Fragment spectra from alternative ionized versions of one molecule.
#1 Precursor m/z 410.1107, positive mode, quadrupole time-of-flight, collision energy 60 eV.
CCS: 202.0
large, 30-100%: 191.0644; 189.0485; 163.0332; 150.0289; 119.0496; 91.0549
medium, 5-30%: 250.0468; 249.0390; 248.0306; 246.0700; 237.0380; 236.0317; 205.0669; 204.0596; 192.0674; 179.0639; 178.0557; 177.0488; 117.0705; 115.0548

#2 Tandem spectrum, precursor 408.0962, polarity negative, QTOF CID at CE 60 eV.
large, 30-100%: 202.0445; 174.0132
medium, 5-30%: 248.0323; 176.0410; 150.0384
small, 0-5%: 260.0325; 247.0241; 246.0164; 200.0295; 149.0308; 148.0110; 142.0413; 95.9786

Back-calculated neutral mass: 409.1034 from 410.1107 as [M+H]+; 409.1035 from 408.0962 as [M-H]-.
From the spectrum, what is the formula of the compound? C20H19N5OS2. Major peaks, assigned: from the [M-H]- precursor, 248.0323 C11H10N3S2-; 202.0445 C10H8N3S-; 176.0410 C9H8N2S-; 174.0132 C8H4N3S-. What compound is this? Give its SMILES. Cc1ccc(-c2nnc(CSc3nc(N)c4c5c(sc4n3)CCCC5)o2)cc1.
